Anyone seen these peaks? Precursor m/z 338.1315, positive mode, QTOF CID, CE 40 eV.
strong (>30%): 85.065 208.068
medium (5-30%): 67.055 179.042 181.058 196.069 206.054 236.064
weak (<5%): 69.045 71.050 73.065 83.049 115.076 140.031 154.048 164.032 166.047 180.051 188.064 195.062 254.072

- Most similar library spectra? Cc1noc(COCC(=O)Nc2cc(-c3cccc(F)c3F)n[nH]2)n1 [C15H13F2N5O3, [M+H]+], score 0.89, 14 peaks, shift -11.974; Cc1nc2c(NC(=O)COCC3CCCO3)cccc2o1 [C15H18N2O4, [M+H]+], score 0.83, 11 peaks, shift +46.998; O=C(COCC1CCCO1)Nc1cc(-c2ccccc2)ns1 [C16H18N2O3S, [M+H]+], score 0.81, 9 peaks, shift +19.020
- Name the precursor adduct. [M+H]+
- Empirical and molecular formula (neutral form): C16H17F2N3O3
- Proposed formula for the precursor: C16H18F2N3O3+
- Fragmentation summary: 236.064 C11H8F2N3O+, 208.068 C10H8F2N3+, 206.054 C10H6F2N3+, 196.069 C9H8F2N3+, 181.058 C9H7F2N2+, 179.042 C9H5F2N2+, 85.065 C5H9O+, 67.055 C5H7+
- Putative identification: N-[5-(2,6-difluorophenyl)-1H-pyrazol-3-yl]-2-[(oxolan-2-yl)methoxy]acetamide
- Structure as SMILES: O=C(COCC1CCCO1)Nc1cc(-c2c(F)cccc2F)[nH]n1
